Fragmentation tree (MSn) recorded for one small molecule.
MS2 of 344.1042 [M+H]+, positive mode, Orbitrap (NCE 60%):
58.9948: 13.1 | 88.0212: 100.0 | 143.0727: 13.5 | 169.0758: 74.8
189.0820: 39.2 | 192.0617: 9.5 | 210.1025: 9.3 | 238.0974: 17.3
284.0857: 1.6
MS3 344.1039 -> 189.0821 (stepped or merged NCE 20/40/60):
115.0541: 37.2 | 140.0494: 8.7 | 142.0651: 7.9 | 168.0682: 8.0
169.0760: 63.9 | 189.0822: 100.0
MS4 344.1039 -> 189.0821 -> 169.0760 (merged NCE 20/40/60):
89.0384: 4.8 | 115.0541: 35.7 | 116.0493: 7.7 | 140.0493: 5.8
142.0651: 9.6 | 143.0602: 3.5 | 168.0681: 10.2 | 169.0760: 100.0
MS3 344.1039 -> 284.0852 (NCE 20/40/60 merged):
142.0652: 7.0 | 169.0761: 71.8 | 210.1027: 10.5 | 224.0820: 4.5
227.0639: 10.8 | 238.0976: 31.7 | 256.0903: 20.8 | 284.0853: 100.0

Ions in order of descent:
C15H17F3N3OS+ -(C4H7F2NOS)-> C11H10FN2+ -(FH)-> C11H9N2+
C15H17F3N3OS+ -(F3H3)-> C15H14N3OS+
Formula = C15H16F3N3OS
Smiles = c12ccccc1[nH]c(C(F)(F)F)c2CCNC(=O)C1CSCN1
